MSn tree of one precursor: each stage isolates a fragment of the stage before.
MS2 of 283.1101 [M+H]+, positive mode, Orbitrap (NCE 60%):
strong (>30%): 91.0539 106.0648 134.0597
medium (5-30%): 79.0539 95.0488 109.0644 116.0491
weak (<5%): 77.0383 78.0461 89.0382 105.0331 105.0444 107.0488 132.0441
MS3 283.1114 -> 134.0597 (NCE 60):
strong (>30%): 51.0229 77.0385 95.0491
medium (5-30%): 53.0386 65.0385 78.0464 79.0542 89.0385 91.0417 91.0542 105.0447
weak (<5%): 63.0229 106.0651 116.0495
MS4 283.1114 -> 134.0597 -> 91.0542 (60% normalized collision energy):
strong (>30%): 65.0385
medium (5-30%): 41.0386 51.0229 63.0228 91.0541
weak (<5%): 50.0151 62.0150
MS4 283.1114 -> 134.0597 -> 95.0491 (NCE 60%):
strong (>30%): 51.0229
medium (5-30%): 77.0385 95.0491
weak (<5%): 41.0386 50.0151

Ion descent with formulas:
C13H19N2O3S+ -(C5H11NO2S)-> C8H8NO+ -(CHNO)-> C7H7+
C13H19N2O3S+ -(C5H11NO2S)-> C8H8NO+ -(C2HN)-> C6H7O+
FORMULA: C13H18N2O3S
SMILES: CNc1ccccc1C(=O)N(C)C1CCS(=O)(=O)C1
